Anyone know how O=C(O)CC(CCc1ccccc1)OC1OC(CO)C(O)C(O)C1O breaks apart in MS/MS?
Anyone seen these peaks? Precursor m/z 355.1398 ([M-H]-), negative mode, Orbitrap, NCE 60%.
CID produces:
44.998 2 CHO2-
55.019 2 C3H3O-
59.013 100 C2H3O2-
71.013 29 C3H3O2-
85.029 8 C4H5O2-
89.024 5 C3H5O3-
95.014 2 C5H3O2-
101.024 3 C4H5O3-
113.024 2 C5H5O3-
175.076 2 C11H11O2-
